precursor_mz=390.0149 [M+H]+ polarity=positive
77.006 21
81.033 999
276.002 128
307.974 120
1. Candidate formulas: C16H17Cl2NO2S2 (-0.4 ppm), C12H13Cl2F3N3O2P (+0.4 ppm), C18H7F3NO4P (+2.9 ppm), C9H15Cl2F2NO9 (-4.0 ppm), C8H15ClF3N3O5S2 (-4.5 ppm); 95 CHNOPSFCl formulas within 5 ppm
2. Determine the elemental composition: C16H17Cl2NO2S2
3. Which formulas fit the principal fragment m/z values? 307.974 C11H12Cl2NOS2+; 276.002 C11H12Cl2NOS+; 81.033 C5H5O+
4. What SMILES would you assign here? O=C(CSCc1c(Cl)cccc1Cl)NCCSCc1ccco1
5. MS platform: Orbitrap ID-X
6. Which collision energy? 20% (normalized)
